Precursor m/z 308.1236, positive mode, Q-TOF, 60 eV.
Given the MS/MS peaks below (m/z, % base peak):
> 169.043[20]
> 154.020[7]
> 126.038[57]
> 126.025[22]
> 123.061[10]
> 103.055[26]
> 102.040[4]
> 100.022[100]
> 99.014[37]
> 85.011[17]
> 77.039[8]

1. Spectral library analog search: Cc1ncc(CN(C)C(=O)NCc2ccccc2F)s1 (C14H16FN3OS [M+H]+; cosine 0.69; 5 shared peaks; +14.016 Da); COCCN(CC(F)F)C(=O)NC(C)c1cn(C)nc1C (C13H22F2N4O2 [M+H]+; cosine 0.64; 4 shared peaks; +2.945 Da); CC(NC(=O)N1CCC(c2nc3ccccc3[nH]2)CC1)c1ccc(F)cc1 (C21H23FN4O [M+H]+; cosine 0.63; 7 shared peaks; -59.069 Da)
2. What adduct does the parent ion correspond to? [M+H]+
3. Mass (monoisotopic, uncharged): 307.1155
4. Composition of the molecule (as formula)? C15H18FN3OS
5. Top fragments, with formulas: 126.038 C6H8NS+; 100.022 C4H6NS+; 99.014 C4H5NS+
6. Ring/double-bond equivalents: 8
7. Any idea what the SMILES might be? Cc1ncc(C(C)NC(=O)NC(C)c2ccc(F)cc2)s1
